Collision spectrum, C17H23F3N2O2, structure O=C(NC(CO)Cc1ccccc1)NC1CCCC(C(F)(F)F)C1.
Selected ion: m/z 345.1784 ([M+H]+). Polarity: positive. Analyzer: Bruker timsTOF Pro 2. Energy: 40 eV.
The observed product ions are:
M/Z:
91.054; 105.070; 117.070; 134.097; 152.108
INTENSITY:
100; 8; 48; 3; 8
CCS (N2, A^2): 175.2
